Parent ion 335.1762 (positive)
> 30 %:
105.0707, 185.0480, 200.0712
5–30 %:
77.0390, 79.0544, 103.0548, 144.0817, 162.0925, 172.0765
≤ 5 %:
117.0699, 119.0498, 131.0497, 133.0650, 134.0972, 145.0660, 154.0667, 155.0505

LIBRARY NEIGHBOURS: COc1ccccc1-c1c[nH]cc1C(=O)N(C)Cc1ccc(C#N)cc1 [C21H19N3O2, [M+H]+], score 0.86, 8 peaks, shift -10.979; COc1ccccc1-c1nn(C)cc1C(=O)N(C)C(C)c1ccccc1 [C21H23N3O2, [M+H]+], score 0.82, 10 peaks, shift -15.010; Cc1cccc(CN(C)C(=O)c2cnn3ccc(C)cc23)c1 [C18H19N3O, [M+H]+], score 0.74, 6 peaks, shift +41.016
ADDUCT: [M+H]+
CANDIDATE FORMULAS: C16H25F3N2S (-0.4 ppm), C13H24ClFN6O (+1.5 ppm), C21H22N2O2 (+2.4 ppm); 40 CHNOPSFCl formulas within 10 ppm
FORMULA: C21H22N2O2
DIAGNOSTIC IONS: 77.0390 = phenyl
SMILES: COc1ccccc1-c1c[nH]cc1C(=O)N(C)CCc1ccccc1
INSTRUMENT: Bruker timsTOF Pro 2
COLLISION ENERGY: 40 eV
CCS: 177.5
